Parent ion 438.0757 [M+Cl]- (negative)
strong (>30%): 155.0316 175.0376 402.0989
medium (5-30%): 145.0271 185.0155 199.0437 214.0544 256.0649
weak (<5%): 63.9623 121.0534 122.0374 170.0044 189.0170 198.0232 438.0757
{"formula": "C18H20F3NO4S", "fragments": "402.0989 C18H19F3NO4S-; 175.0376 C8H6F3O-; 155.0316 C8H5F2O-", "neutral_losses": "ClH (hydrogen chloride) to 402.0989", "smiles": "CCOc1ccc(S(=O)(=O)NCC(O)c2ccc(C(F)(F)F)cc2)cc1C", "instrument": "Orbitrap ID-X, MSn scans merged into one pseudo-MS2", "collision_energy": "merged NCE 15/20/40/60"}
